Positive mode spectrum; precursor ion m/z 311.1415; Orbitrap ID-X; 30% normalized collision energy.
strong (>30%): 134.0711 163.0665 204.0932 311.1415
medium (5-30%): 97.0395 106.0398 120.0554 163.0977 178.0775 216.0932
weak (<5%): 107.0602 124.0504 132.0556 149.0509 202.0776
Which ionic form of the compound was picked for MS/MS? [M+H]+. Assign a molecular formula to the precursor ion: C16H16FN6+. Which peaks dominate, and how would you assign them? 204.0932 C11H11FN3+, 178.0775 C9H9FN3+, 134.0711 C7H8N3+. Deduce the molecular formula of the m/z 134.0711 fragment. C7H8N3+. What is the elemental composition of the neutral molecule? C16H15FN6. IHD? 12. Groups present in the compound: aniline nitrogen; benzene ring; pyrimidine; aryl fluoride. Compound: 6-fluoro-N-methyl-N-[1-(pyrazin-2-yl)azetidin-3-yl]quinazolin-4-amine. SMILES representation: CN(c1ncnc2ccc(F)cc12)C1CN(c2cnccn2)C1.
